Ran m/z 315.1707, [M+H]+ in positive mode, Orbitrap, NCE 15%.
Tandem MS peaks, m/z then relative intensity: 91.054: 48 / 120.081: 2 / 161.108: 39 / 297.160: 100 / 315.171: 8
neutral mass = 314.1630
candidate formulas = C9H24FN6O3P (+0.9 ppm), C18H22N2O3 (+1.2 ppm), C13H25F3N2OS (-1.7 ppm), C14H26F3O2P (+3.7 ppm), C16H27O4P (-4.1 ppm); 19 CHNOPSFCl formulas within 5 ppm
formula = C18H22N2O3
smiles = N#CCCN(Cc1ccccc1)C(=O)C1CCCCC1C(=O)O
